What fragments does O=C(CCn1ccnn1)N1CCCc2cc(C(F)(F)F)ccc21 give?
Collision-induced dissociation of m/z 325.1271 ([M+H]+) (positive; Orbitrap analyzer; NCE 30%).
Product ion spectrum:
124.0501;0.030 [C5H6N3O+]
182.0775;0.023 [C10H10F2N+]
200.0316;0.039 [C9H5F3NO+]
200.0678;0.077 [C10H9F3N+]
228.0631;0.155 [C11H9F3NO+]
236.0882;0.032 [C13H12F2NO+]
256.0942;1.000 [C13H13F3NO+]
